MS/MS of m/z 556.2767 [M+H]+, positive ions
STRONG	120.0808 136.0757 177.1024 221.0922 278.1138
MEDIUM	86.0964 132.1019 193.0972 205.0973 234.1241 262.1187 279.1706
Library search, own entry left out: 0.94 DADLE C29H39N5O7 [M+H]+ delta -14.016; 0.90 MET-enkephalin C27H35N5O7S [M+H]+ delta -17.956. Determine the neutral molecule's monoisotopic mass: 555.2693. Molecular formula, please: C28H37N5O7. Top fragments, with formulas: 279.1706 C15H23N2O3+; 278.1138 C13H16N3O4+; 262.1187 C13H16N3O3+; 221.0922 C11H13N2O3+; 205.0973 C11H13N2O2+; 177.1024 C10H13N2O+; 136.0757 C8H10NO+; 120.0808 C8H10N+. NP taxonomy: Amino acids and Peptides / Small peptides / Tripeptides. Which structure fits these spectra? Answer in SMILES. CC(C)CC(NC(=O)C(Cc1ccccc1)NC(=O)CNC(=O)CNC(=O)C(N)Cc1ccc(O)cc1)C(=O)O. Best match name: Leu-enkephalin. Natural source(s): Mytilus edulis. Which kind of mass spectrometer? Orbitrap ID-X. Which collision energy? 30% (normalized).
